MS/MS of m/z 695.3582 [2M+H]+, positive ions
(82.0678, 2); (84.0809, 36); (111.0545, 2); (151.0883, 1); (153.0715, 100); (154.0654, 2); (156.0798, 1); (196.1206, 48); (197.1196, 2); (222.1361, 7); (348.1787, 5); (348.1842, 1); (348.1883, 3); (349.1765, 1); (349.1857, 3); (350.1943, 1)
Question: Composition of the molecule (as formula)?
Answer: C17H22FN5O2
Question: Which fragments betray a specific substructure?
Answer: 84.0809 = tetrahydropyridinium (piperidine type)
Question: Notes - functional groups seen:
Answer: amide; methoxy; secondary amine; benzene ring; piperidine; aryl fluoride
Question: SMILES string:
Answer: n1(C2CCNCC2)cc(C(=O)NC(C)c2c(F)cccc2OC)nn1
Question: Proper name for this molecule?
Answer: N-[1-(2-fluoro-6-methoxyphenyl)ethyl]-1-(piperidin-4-yl)-1H-1,2,3-triazole-4-carboxamide
Question: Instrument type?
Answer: Bruker timsTOF Pro 2
Question: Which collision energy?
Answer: 40 eV
Question: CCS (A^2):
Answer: 270.5
